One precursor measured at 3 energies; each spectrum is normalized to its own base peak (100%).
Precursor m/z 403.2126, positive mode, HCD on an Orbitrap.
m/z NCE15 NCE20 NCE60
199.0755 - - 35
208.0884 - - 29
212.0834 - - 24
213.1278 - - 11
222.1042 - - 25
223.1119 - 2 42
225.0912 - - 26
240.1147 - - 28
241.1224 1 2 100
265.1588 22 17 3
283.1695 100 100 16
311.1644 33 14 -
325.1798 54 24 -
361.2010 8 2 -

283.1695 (C19H23O2+) is most intense at low collision energy but is overtaken by 241.1224 (C16H17O2+) at high collision energy.
Ion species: [M+H-H2O]+. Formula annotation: C23H32O7. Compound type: Lipids and lipid-like molecules > Prenol lipids > Diterpenoids. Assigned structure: COC(=O)C1(C)CCC(O)C2(C)c3cc(O)c(C(C)C)cc3C(O)C(OC(C)=O)C12.
